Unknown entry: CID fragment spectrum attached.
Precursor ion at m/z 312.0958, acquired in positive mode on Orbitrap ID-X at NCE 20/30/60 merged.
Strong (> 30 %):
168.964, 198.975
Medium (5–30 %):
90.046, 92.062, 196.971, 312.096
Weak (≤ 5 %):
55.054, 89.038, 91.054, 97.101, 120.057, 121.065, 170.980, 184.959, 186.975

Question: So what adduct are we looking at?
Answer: [M+H]+
Question: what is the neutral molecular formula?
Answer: C15H22BrNO
Question: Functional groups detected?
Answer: methoxy, secondary amine, benzene ring, aryl bromide
Question: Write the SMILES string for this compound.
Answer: COc1ccc(Br)cc1CNC1CCCCC1C
